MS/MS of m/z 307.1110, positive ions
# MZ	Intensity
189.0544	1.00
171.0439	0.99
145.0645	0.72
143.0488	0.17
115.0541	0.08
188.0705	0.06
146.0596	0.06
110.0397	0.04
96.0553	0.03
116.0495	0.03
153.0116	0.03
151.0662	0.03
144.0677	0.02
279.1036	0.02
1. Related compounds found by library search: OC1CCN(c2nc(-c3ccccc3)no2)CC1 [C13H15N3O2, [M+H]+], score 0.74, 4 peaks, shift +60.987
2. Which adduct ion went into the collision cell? [M+H]+
3. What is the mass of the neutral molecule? 306.1038
4. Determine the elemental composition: C15H18N2O3S
5. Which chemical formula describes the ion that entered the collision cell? C15H19N2O3S+
6. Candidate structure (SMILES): CC(C)OC(=O)C1C2NC(=S)NC1(C)Oc1ccccc12
7. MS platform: Orbitrap ID-X
8. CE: NCE 60
